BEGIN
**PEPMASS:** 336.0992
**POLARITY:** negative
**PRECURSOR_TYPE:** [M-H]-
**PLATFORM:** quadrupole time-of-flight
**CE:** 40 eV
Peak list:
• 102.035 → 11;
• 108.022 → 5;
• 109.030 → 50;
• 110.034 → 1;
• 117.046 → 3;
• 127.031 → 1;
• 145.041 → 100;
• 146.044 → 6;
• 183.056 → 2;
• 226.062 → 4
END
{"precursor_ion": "C18H14N3O4-", "fragments": "226.062 C12H8N3O2-; 145.041 C8H5N2O-; 117.046 C7H5N2-; 109.030 C6H5O2-; 102.035 C7H4N-", "formula": "C18H15N3O4", "rdbe": "13", "groups": "amide; benzene ring", "smiles": "O=C(NCC1COc2ccccc2O1)c1n[nH]c(=O)c2ccccc12", "name": "N-[(2,3-dihydro-1,4-benzodioxin-2-yl)methyl]-4-oxo-3,4-dihydrophthalazine-1-carboxamide"}
